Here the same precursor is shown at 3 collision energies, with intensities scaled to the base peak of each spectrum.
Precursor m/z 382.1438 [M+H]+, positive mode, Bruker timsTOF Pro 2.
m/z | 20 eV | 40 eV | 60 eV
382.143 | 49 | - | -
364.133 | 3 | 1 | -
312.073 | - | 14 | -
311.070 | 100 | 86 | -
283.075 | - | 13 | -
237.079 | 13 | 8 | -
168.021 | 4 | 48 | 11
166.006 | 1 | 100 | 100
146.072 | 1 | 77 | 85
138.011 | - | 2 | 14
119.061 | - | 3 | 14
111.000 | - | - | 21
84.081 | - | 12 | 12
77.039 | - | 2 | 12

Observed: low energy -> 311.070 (C16H12ClN4O+) base peak; high energy -> 166.006 (C8H5ClNO+) base peak.
Product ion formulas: 311.070 C16H12ClN4O+; 283.075 C15H12ClN4+; 237.079 C12H14ClN2O+; 168.021 C8H7ClNO+; 166.006 C8H5ClNO+; 146.072 C8H8N3+; 138.011 C7H5ClN+; 111.000 C6H4Cl+
Anyone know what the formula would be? C20H20ClN5O
Enter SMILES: O=C(c1cc(Cl)ccc1NCc1ncnn1-c1ccccc1)N1CCCC1
